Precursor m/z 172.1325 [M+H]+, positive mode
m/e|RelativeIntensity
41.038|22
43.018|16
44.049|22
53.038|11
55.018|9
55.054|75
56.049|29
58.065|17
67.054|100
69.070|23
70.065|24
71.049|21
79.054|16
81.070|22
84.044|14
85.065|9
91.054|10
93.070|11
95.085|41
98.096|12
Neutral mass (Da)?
171.1259
Possible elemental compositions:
C9H17NO2 (-4.1 ppm)
Write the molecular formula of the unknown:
C9H17NO2
Determine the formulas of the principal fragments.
95.085 C7H11+; 67.054 C5H7+; 55.054 C4H7+
Functional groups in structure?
carboxylic acid; secondary amine; piperidine
SMILES:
CC1CNCCC1CCC(=O)O
Instrument:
Orbitrap ID-X
CE:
NCE 60
